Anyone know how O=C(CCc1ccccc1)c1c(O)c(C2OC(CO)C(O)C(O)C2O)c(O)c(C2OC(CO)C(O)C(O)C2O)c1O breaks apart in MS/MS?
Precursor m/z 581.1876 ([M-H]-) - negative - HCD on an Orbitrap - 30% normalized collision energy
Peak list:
#m/z	rel. int. [%]	label
299.0910	11	C17H15O5-
329.1012	7	C18H17O6-
341.1010	100	C19H17O6-
353.1011	3	C20H17O6-
371.1115	78	C20H19O7-
383.1116	4	C21H19O7-
401.1225	22	C21H21O8-
443.1328	4	C23H23O9-
